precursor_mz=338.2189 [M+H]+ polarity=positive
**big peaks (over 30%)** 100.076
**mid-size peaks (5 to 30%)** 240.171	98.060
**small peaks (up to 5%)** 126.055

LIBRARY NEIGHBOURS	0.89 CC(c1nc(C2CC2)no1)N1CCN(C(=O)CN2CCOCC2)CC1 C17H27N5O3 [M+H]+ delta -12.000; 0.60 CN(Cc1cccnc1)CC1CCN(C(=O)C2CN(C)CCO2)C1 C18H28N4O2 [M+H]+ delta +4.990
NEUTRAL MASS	337.2114
FORMULA	C16H27N5O3
DIAGNOSTIC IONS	100.076 = methylene-morpholinium
SMILES	CCc1nnc(C(C)N2CCN(C(=O)CN3CCOCC3)CC2)o1
INSTRUMENT	Bruker timsTOF Pro 2
COLLISION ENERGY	40 eV
CCS	174.1
